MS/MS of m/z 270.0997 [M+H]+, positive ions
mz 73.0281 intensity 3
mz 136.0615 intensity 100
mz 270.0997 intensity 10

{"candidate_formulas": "C10H12FN5O3 (0.0 ppm), C8H14F3N5S (+0.8 ppm), C10H20FNO2S2 (+1.8 ppm), C11H16N3O3P (-1.9 ppm), C9H16FNO7 (+5.0 ppm); 10 CHNOPSFCl formulas within 5 ppm", "formula": "C10H12FN5O3", "precursor_ion": "C10H13FN5O3+", "smiles": "Nc1ncnc2c1ncn2C1OC(CO)C(O)C1F", "instrument": "Orbitrap ID-X", "collision_energy": "30% (normalized)"}
